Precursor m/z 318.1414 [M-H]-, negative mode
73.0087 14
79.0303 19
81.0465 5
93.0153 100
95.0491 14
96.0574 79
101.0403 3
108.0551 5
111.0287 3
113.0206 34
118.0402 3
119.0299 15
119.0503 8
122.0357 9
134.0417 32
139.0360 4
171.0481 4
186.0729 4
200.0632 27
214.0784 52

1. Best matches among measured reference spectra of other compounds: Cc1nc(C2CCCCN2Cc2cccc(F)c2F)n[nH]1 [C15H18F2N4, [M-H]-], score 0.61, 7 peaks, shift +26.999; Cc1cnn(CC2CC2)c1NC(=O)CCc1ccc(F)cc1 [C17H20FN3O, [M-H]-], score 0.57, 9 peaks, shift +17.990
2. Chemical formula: C17H19F2N3O
3. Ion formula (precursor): C17H18F2N3O-
4. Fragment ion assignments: 214.0784 C12H9FN3-, 134.0417 C8H5FN-, 119.0299 C8H4F-, 113.0206 C6H3F2-, 79.0303 C4H3N2-
5. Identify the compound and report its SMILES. Cc1cnn(CC2CC2)c1NC(=O)CCc1cc(F)ccc1F
6. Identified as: N-[1-(cyclopropylmethyl)-4-methyl-1H-pyrazol-5-yl]-3-(2,5-difluorophenyl)propanamide
7. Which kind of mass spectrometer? Bruker timsTOF Pro 2
8. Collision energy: 60 eV
9. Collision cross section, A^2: 174.6
